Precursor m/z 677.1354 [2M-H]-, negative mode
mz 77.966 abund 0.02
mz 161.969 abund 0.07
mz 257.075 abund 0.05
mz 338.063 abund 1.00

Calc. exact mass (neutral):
339.0711
What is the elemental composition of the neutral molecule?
C14H17N3O3S2
Fragment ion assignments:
257.075 C14H13N2OS-, 161.969 C4H4NO2S2-
What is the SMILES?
CN(C)c1ccc(C(=O)NCc2ccc(S(N)(=O)=O)s2)cc1
Best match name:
4-(dimethylamino)-N-[(5-sulfamoylthiophen-2-yl)methyl]benzamide
Instrument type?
Bruker timsTOF Pro 2
Energy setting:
20/40/60 eV combined
CCS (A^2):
249.4
